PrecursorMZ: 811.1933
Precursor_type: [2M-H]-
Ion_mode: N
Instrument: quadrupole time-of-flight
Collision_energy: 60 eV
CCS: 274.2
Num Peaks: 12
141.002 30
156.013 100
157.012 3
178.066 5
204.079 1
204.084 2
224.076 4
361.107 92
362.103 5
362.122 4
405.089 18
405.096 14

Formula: C19H19FN2O5S
Fragments: 156.013 C6H6NO2S-, 141.002 C6H5O2S-
Smiles: C1CC(C(=O)Nc2ccc(F)cc2)CCN1S(=O)(=O)c1ccc(C(=O)O)cc1
